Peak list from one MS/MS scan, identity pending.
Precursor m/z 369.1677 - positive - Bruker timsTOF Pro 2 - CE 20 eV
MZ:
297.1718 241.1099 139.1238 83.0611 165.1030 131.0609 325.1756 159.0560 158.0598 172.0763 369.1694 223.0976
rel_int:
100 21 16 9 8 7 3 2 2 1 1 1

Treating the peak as [M+H]+ leaves a neutral of 369.1677 - 1.0073 = 368.1604 Da.
Formula: C18H20N6O3, +2.0 ppm, RDBE 12 (one of 77 candidates at 10 ppm).
Interpreting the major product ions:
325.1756 C17H21N6O+, loss of carbon dioxide (CO2)
165.1030 C9H13N2O+, loss of C9H8N4O2
139.1238 C8H15N2+, loss of C10H6N4O3
131.0609 C8H7N2+, loss of C10H14N4O3
83.0611 C4H7N2+, loss of C14H14N4O3
Fragment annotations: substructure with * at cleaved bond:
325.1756 *c1cn(-c2cccc(NC(=O)c3cc(C(C)(C)C)nn3C)c2)nn1
165.1030 *C(=O)c1cc(C(C)(C)C)nn1C
139.1238 *c1cc(C(C)(C)C)nn1C
83.0611 *c1cc(*)n(C)n1
The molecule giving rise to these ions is Cn1nc(C(C)(C)C)cc1C(=O)Nc1cccc(-n2cc(C(=O)O)nn2)c1 (C18H20N6O3).
Heads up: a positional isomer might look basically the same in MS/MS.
